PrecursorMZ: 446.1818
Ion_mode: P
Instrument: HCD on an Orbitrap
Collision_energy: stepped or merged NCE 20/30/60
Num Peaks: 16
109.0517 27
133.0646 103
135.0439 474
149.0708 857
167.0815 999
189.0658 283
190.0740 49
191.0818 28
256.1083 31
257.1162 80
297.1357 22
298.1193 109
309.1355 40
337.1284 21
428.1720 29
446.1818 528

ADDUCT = [M+H]+
FORMULA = C24H23N5O4
SMILES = c1(-c2nnc(COc3ccc(NC(=O)c4n[nH]c5c4CCCC5)cc3)o2)ccc(OC)cc1
